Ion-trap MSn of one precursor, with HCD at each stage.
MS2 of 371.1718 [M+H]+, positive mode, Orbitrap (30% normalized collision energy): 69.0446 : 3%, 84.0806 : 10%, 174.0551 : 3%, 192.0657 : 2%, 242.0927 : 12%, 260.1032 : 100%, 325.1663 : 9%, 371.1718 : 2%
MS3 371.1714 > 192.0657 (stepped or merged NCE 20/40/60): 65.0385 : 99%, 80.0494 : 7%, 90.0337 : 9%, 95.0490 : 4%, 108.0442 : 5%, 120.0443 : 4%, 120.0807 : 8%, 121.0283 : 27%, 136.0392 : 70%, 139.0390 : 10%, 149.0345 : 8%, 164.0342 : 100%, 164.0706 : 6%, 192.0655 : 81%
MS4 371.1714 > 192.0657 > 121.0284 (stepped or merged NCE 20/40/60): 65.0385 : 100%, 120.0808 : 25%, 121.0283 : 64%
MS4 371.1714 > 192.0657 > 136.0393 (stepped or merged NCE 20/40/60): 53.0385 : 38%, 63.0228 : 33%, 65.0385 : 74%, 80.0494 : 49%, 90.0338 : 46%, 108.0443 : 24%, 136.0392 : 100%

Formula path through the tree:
C19H23N4O4+ -(C9H13N3O)-> C10H10NO3+ -(C3H5NO)-> C7H5O2+
C19H23N4O4+ -(C9H13N3O)-> C10H10NO3+ -(C3H4O)-> C7H6NO2+
Elemental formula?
C19H22N4O4
Structure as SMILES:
O=C(CCn1ccnc1)Nc1cccc(C(=O)N2CCCCC2C(=O)O)c1
